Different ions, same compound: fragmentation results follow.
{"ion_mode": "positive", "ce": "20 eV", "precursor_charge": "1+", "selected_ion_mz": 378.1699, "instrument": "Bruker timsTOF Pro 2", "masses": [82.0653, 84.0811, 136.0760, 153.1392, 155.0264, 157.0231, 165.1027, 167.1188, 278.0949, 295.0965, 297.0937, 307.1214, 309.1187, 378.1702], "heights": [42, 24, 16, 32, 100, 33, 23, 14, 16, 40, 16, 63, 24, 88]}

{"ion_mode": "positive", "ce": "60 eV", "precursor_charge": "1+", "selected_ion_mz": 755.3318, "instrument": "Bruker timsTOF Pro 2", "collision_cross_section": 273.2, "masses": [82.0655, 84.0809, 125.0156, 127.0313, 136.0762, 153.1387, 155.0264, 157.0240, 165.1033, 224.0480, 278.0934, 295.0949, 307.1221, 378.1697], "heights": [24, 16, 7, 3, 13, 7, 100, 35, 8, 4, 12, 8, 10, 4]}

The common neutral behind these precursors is 377.1626 from 378.1699 as [M+H]+, 377.1623 from 755.3318 as [2M+H]+.
Q: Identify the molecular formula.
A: C18H24ClN5O2
Q: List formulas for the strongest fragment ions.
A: from the [M+H]+ precursor, 295.0965 C13H16ClN4O2+; 155.0264 C8H8ClO+; 136.0760 C8H10NO+; 84.0811 C5H10N+; 82.0653 C5H8N+
Q: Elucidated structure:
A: COc1ccc(Cl)cc1CN(C)C(=O)c1nnn(C2CCNCC2)c1C
